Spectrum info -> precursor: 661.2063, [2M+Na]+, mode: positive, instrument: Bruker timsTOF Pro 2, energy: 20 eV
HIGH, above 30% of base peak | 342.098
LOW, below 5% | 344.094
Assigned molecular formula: C16H18ClN3O2. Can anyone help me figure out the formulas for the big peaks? 342.098 C16H18ClN3NaO2+.
